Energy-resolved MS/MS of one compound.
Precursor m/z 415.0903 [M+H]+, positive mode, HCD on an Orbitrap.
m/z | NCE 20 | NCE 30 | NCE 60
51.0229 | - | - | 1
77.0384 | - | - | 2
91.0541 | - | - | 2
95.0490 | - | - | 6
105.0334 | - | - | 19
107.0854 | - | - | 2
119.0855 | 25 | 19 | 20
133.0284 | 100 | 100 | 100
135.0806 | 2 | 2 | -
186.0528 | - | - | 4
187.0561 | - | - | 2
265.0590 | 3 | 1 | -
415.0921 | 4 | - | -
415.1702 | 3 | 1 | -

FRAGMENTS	133.0284 C8H5O2+, 105.0334 C7H5O+
FORMULA	C21H13F3N2O4
CLASS	Benzofurans / Benzofuranones
SMILES	O=C1OC(OC(=O)c2cccnc2Nc2cccc(C(F)(F)F)c2)c2ccccc21
NAME	Talniflumate
